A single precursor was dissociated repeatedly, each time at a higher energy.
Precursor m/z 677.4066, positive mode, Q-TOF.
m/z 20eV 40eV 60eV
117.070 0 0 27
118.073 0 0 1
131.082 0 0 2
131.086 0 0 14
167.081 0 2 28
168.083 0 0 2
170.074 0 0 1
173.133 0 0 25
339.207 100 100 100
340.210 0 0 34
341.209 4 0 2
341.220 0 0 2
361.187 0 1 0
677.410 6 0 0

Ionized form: [2M+H]+
Dominant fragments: 339.207 C21H27N2O2+, 173.133 C13H17+, 167.081 C8H11N2O2+, 131.086 C10H11+, 117.070 C9H9+
From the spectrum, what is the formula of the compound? C21H26N2O2
Connectivity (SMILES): CC1(C)CCc2ccccc2C(NC(=O)CCc2ccc(=O)[nH]c2)C1
